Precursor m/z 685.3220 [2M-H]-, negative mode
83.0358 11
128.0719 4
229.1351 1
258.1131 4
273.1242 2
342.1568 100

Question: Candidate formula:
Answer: C17H21N5O3
Question: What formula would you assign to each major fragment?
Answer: 342.1568 C17H20N5O3-, 258.1131 C15H16NO3-, 128.0719 C6H10NO2-, 83.0358 C2H3N4-
Question: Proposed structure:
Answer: Cc1nnnn1C(Cc1ccccc1)C(=O)N1CCCC(C(=O)O)C1
Question: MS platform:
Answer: Bruker timsTOF Pro 2
Question: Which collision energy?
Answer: 20/40/60 eV combined
Question: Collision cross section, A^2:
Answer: 248.7
